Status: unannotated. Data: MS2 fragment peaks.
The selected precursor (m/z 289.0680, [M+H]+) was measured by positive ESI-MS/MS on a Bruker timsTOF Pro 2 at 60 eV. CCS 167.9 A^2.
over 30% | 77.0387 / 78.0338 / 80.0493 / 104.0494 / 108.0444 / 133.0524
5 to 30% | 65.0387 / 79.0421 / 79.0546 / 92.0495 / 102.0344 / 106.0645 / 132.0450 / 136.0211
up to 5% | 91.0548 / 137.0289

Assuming [M+H]+, what neutral mass results? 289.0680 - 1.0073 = 288.0607 Da.
Accurate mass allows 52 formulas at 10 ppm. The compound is C11H16N2O3S2 (+1.7 ppm, 5 rings plus double bonds).
Top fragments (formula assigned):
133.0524 C8H7NO+, loss of C3H10NO2S2
106.0645 C7H8N+, loss of C4H9NO3S2
104.0494 C7H6N+, loss of C4H11NO3S2
79.0546 C6H7+, loss of C5H10N2O3S2
77.0387 C6H5+, loss of C5H12N2O3S2; phenyl
The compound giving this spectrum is N-[4-(dimethylsulfamoyl)phenyl]-2-(methylsulfanyl)acetamide, C11H16N2O3S2, SMILES c1cc(S(=O)(=O)N(C)C)ccc1NC(=O)CSC.
